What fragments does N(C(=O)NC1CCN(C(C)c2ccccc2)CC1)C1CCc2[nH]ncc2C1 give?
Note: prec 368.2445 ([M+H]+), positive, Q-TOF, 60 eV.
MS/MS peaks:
strong (>30%): 105.0701 [C8H9+]
medium (5-30%): 77.0389 [C6H5+] 79.0547 [C6H7+] 84.0810 [C5H10N+] 103.0546 [C8H7+] 121.0766 [C7H9N2+]
weak (<5%): 127.0870 [C6H11N2O+] 138.1033 [C7H12N3+]
CCS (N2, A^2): 196.8
